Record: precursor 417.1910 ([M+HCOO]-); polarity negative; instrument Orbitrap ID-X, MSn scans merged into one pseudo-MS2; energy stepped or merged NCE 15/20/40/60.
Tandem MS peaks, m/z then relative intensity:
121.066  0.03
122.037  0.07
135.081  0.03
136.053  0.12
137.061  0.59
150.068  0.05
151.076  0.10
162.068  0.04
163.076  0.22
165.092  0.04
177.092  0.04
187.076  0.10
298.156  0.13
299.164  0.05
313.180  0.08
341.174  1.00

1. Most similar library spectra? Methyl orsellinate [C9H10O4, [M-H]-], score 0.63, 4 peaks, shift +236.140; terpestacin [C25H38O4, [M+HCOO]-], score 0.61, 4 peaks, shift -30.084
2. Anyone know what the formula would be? C22H28O5
3. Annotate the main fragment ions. 341.174 C21H25O4-; 298.156 C19H22O3-; 163.076 C10H11O2-; 137.061 C8H9O2-; 136.053 C8H8O2-
4. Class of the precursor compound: Steroids and steroid derivatives / Hydroxysteroids
5. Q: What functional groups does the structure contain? ketone; alcohol; steroid-type tetracycle
6. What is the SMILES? CC1CC2C3CCC4=CC(=O)C=CC4(C)C3C(=O)CC2(C)C1(O)C(=O)CO
7. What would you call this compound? meprednisone
